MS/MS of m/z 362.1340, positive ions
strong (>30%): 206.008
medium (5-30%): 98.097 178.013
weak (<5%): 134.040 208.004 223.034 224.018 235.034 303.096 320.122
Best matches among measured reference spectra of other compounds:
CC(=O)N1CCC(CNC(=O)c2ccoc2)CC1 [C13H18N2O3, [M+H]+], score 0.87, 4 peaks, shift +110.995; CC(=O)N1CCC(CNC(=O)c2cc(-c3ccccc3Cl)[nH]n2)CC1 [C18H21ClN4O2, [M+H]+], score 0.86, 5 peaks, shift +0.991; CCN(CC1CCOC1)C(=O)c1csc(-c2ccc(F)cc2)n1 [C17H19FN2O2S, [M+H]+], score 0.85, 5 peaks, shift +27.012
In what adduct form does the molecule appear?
[M+H]+
Which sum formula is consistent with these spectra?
C18H20FN3O2S
Notes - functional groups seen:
amide; benzene ring; piperidine; thiazole; aryl fluoride
Best-matching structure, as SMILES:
CC(=O)NCC1CCN(C(=O)c2csc(-c3ccc(F)cc3)n2)CC1
Identified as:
N-({1-[2-(4-fluorophenyl)-1,3-thiazole-4-carbonyl]piperidin-4-yl}methyl)acetamide
MS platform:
Bruker timsTOF Pro 2
Which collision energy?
40 eV
Collision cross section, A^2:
180.5
